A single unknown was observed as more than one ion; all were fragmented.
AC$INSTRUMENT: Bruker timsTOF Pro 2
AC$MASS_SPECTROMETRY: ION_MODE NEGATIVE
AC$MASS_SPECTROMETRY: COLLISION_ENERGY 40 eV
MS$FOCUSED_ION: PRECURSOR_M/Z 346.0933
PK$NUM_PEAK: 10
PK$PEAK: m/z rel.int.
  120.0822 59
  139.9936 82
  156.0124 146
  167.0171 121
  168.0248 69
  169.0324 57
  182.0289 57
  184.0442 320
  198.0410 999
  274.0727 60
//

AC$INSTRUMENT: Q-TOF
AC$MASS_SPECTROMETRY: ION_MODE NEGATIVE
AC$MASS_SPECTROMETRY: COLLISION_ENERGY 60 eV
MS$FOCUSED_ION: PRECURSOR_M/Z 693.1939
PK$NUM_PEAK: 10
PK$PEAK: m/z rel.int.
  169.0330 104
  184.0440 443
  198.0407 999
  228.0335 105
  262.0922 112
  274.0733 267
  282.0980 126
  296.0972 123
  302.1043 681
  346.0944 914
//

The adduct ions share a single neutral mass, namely 347.1006 from 346.0933 as [M-H]-, 347.1006 from 693.1939 as [2M-H]-.
Formula	C15H19F2NO4S
Fragments	from the [M-H]- precursor, 198.0410 C6H10F2NO2S-, 184.0442 C8H10NO2S-, 167.0171 C8H7O2S-, 156.0124 C6H6NO2S-, 139.9936 C6H4O2S-
Smiles	CC1(C)C(CNS(=O)(=O)c2ccc(CCC(=O)O)cc2)C1(F)F
Name	3-(4-{[(2,2-difluoro-3,3-dimethylcyclopropyl)methyl]sulfamoyl}phenyl)propanoic acid
